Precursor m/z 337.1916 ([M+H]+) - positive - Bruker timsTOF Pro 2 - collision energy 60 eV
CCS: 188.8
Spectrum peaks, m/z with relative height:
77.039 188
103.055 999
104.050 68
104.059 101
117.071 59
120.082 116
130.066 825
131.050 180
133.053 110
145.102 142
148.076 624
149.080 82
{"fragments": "148.076 C9H10NO+; 145.102 C11H13+; 133.053 C8H7NO+; 131.050 C9H7O+; 130.066 C9H8N+; 120.082 C8H10N+; 103.055 C8H7+; 77.039 C6H5+", "formula": "C21H24N2O2", "rdbe": "11", "groups": "amide, benzene ring, pyridine", "name": "N-(2-oxo-1,2,5,6,7,8-hexahydroquinolin-5-yl)-2-(5,6,7,8-tetrahydronaphthalen-2-yl)acetamide", "smiles": "O=C(Cc1ccc2c(c1)CCCC2)NC1CCCc2[nH]c(=O)ccc21"}
